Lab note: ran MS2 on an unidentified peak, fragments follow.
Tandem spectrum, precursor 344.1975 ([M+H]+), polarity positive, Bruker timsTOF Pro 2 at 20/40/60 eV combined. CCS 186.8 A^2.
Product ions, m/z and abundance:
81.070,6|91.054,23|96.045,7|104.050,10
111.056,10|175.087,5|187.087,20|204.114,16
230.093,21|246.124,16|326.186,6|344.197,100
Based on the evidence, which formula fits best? C19H25N3O3. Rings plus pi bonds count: 9. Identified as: 2-(1-hydroxycyclohexyl)-N-[(2-methyl-5-oxo-1-phenyl-2,5-dihydro-1H-pyrazol-3-yl)methyl]acetamide. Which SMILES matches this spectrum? Cn1c(CNC(=O)CC2(O)CCCCC2)cc(=O)n1-c1ccccc1.
